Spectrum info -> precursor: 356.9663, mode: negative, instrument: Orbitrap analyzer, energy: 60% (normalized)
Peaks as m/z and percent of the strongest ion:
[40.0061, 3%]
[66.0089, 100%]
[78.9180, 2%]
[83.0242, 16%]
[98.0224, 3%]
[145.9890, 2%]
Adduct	[M-H]-
Neutral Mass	357.9735
Formula	C11H11BrN4O3S
Precursor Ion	C11H10BrN4O3S-
Smiles	CC(=O)Nc1n[nH]c(S(=O)(=O)Cc2ccc(Br)cc2)n1
